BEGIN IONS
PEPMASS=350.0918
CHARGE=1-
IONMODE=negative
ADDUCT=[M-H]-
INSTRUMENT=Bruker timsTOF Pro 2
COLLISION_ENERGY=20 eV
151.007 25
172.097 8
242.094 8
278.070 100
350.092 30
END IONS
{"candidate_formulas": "C17H13F4N3O (-1.1 ppm), C16H18ClN3O4 (+1.4 ppm), C12H22ClF3NO3P (+3.7 ppm), C11H24ClF2N3OS2 (-7.6 ppm); 93 CHNOPSFCl formulas within 10 ppm", "formula": "C16H18ClN3O4", "precursor_ion": "C16H17ClN3O4-", "fragments": "278.070 C13H13ClN3O2-, 242.094 C13H12N3O2-, 172.097 C8H14NO3-, 151.007 C7H4ClN2-", "name": "3-(1-{4-chloropyrazolo[1,5-a]pyridin-3-yl}-N-[(oxolan-2-yl)methyl]formamido)propanoic acid", "smiles": "O=C(O)CCN(CC1CCCO1)C(=O)c1cnn2cccc(Cl)c12"}
